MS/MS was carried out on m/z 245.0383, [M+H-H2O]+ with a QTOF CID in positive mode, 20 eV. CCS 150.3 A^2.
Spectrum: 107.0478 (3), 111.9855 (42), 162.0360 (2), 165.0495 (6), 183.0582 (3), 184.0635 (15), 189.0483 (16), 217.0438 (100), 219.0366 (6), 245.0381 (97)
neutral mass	262.0412
precursor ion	C12H9N2O2S+
fragments	217.0438 C11H9N2OS+, 189.0483 C10H9N2S+, 111.9855 C4H2NOS+
neutral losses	CO (carbon monoxide) to 217.0438
formula	C12H10N2O3S
rdbe	9
groups	carboxylic acid; amide; benzene ring; thiazole
smiles	Cc1ccc(NC(=O)c2cscn2)cc1C(=O)O
